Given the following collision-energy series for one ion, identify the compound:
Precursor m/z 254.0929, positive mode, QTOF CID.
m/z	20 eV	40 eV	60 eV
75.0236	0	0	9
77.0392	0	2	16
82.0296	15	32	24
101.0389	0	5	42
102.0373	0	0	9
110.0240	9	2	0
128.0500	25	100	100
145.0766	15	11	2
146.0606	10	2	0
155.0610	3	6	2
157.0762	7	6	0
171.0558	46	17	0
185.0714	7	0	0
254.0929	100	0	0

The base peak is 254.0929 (C14H12N3O2+) when the collision energy is low and 128.0500 (C9H6N+) when it is high.
{"adduct": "[M+H]+", "fragments": "171.0558 C10H7N2O+; 145.0766 C9H9N2+; 128.0500 C9H6N+; 82.0296 C4H4NO+; 77.0392 C6H5+", "formula": "C14H11N3O2", "smiles": "Cc1cc(C(=O)Nc2ccc3ccccc3n2)on1"}
